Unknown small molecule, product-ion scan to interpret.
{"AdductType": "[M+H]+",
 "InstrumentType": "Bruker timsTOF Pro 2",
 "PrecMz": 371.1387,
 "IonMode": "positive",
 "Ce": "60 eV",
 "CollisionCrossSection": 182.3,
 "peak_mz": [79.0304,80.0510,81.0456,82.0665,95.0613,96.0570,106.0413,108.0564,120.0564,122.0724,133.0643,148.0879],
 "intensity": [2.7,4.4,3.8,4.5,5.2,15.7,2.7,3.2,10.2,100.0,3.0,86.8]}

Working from [M+H]+: M = 371.1387 - 1.0073 = 370.1314 Da.
Formula: C18H19ClN6O, +1.4 ppm, RDBE 12 (one of 108 candidates at 10 ppm).
Fragment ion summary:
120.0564 C6H6N3+, loss of C12H14ClN3O
96.0570 C4H6N3+, loss of C14H14ClN3O
95.0613 C5H7N2+, loss of C13H13ClN4O
82.0665 C5H8N+, loss of C13H12ClN5O
80.0510 C5H6N+, loss of C13H14ClN5O
Candidate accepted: Clc1ccc(-c2noc(CCN3CCN(c4cccnn4)CC3)n2)cc1, C18H19ClN6O.
